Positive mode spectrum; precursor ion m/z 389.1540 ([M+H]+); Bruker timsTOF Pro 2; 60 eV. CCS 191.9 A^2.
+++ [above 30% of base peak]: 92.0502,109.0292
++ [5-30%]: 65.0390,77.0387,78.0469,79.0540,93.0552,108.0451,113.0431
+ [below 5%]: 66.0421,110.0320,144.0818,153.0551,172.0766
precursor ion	C20H25N2O4S+
formula	C20H24N2O4S
rdbe	10
groups	amide; benzene ring; morpholine; furan
smiles	Cc1cocc1C(=O)N1CCOC2(CCS(=O)(=Nc3ccccc3)CC2)C1
name	4-(4-methylfuran-3-carbonyl)-9-(phenylimino)-1-oxa-9lambda6-thia-4-azaspiro[5.5]undecan-9-one
